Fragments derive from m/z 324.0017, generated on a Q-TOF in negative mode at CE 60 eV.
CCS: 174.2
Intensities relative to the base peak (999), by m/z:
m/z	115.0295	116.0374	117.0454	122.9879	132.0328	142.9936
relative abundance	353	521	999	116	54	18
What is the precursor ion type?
[M-H]-
Predicted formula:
C13H9ClFN3O2S
Fragment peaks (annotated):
117.0454 C7H5N2-; 116.0374 C7H4N2-; 115.0295 C7H3N2-
Lost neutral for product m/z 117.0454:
C6H3ClFNO2S
Any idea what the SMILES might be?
O=S(=O)(Nc1ccc(Cl)cc1F)c1c[nH]c2ncccc12
Assigned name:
N-(4-chloro-2-fluorophenyl)-1H-pyrrolo[2,3-b]pyridine-3-sulfonamide
